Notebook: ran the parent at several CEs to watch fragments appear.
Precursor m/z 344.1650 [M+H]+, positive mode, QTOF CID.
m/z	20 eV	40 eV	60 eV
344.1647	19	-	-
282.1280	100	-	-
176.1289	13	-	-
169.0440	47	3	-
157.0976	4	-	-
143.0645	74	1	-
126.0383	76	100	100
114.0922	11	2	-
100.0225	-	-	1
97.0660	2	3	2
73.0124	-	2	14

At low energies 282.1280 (C13H20N3O2S+) dominates the spectrum; 126.0383 (C6H8NS+) does so at high energies.
1. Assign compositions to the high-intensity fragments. 282.1280 C13H20N3O2S+; 176.1289 C8H18NO3+; 169.0440 C7H9N2OS+; 143.0645 C6H11N2S+; 126.0383 C6H8NS+; 114.0922 C6H12NO+
2. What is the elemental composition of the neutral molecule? C15H25N3O4S
3. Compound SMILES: Cc1cnc(C(C)NC(=O)NCC2(OCCO)CCOCC2)s1
4. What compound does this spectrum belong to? 1-{[4-(2-hydroxyethoxy)oxan-4-yl]methyl}-3-[1-(5-methyl-1,3-thiazol-2-yl)ethyl]urea
